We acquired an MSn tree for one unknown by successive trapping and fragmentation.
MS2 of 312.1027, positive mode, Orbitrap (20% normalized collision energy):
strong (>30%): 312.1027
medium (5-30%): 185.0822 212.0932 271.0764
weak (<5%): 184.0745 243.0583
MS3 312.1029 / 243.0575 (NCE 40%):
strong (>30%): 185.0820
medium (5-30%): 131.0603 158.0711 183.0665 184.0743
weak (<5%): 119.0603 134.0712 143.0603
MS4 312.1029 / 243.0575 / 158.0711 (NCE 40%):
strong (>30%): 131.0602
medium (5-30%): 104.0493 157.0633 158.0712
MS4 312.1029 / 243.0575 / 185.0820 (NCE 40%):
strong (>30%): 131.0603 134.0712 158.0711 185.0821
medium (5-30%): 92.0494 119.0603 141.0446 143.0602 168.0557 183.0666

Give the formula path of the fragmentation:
C14H14N7S+, minus C3H5N2 gives C11H9N5S+, minus C2HN2S gives C9H8N3+
What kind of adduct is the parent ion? [M+H]+. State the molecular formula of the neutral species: C14H13N7S. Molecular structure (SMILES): CC1=Nn2c(nnc2-c2cnn(-c3ccccc3)c2N)SC1.
